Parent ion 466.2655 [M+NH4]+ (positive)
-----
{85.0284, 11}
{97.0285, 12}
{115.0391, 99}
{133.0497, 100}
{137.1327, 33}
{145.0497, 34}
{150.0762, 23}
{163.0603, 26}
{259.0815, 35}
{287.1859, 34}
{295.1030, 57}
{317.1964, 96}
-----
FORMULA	C21H36O10
FRAGMENTS	317.1964 C16H29O6+, 295.1030 C11H19O9+, 287.1859 C15H27O5+, 259.0815 C11H15O7+, 145.0497 C6H9O4+, 137.1327 C10H17+, 133.0497 C5H9O4+, 115.0391 C5H7O3+
CLASS	Terpene glycosides
SMILES	CC1(C)C2CCC(COC3OC(COC4OCC(O)(CO)C4O)C(O)C(O)C3O)C1C2
INSTRUMENT	Orbitrap ID-X
COLLISION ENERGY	NCE 15%
